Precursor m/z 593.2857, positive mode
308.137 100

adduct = [2M+Na]+
neutral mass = 285.1477
formula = C16H19N3O2
instrument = Bruker timsTOF Pro 2
collision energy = 40 eV
ccs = 243.8
